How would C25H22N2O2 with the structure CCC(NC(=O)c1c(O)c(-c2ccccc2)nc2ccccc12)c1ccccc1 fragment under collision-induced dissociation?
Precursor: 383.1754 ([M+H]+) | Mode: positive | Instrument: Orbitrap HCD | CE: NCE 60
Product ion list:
220.0761/100 = C15H10NO+,
248.0711/66 = C16H10NO2+,
91.0543/48 = C7H7+,
165.0702/26,
204.0813/14 = C15H10N+,
247.0873/5 = C16H11N2O+,
192.0811/5 = C14H10N+,
266.0818/3,
119.0857/3 = C9H11+
